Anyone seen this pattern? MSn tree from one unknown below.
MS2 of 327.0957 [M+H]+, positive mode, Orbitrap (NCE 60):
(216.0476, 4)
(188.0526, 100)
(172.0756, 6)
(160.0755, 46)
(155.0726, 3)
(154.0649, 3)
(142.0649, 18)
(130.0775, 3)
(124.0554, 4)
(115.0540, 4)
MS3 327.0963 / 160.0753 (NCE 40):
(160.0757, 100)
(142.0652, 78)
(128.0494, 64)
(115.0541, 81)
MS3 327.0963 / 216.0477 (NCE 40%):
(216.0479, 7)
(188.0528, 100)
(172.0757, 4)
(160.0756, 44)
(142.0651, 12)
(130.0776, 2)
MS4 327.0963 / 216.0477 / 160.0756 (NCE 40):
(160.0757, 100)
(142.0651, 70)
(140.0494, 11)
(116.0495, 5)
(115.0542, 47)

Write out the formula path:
C18H16FN2OS+, minus C6H6FN gives C12H10NOS+, minus C2S gives C10H10NO+
Which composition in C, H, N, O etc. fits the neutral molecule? C18H15FN2OS. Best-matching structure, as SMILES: Cc1cc(SCC(=O)Nc2ccccc2F)nc2ccccc12.
